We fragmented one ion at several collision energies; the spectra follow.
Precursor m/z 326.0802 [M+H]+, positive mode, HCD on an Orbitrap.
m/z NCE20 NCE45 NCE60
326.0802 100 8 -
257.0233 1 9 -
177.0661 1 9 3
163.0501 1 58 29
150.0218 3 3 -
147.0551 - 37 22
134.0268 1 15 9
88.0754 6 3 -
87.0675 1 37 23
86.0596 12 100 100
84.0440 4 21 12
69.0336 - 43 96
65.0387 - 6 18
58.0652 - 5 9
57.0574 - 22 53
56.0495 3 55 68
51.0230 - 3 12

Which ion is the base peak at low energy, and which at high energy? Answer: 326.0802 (C13H16N3O5S+) and 86.0596 (C4H8NO+), respectively.
1. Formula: C13H15N3O5S
2. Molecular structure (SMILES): O=S(=O)(c1ccc(-c2nnc(C3CC3)o2)o1)N1CCOCC1
3. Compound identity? 4-{[5-(5-CYCLOPROPYL-1,3,4-OXADIAZOL-2-YL)FURAN-2-YL]SULFONYL}MORPHOLINE
